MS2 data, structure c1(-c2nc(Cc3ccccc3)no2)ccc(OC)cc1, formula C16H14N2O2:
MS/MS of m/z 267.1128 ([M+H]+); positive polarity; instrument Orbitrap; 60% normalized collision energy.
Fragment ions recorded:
53.0384 32
65.0383 61 C5H5+
77.0382 72 C6H5+
79.0538 65 C6H7+
91.0538 999 C7H7+
92.0253 166 C6H4O+
95.0487 519 C6H7O+
105.0443 89
107.0487 22 C7H7O+
125.0593 218
135.0436 531
135.0551 91 C7H7N2O+
